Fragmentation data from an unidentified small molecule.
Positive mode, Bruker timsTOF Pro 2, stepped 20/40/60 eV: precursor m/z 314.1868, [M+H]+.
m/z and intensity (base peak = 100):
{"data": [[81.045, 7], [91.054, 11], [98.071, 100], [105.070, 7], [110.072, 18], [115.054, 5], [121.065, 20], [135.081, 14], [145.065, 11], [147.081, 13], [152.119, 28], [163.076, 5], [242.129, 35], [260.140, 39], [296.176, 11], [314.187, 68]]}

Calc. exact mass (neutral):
313.1790
Precursor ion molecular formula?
C18H24N3O2+
How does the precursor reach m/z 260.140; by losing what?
C4H6
List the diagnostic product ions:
91.054 = benzyl/tropylium
Q: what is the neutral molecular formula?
C18H23N3O2
Which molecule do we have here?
N-[1-(cyclopropylmethyl)-4-methyl-1H-pyrazol-5-yl]-3-(3-methoxyphenyl)propanamide
Best-matching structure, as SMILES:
COc1cccc(CCC(=O)Nc2c(C)cnn2CC2CC2)c1
